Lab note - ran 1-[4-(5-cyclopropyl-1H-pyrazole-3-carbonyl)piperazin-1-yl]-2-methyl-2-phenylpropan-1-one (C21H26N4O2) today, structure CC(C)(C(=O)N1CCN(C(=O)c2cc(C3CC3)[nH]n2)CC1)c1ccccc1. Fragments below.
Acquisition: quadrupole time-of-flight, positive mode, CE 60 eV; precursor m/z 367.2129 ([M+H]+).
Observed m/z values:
up to 5%: 79.0545 [C6H7+], 87.0919 [C4H11N2+], 178.0982 [C9H12N3O+]. 5 to 30%: 77.0388 [C6H5+], 134.0715 [C7H8N3+]. over 30%: 91.0545, 119.0860 [C9H11+], 135.0560 [C7H7N2O+].
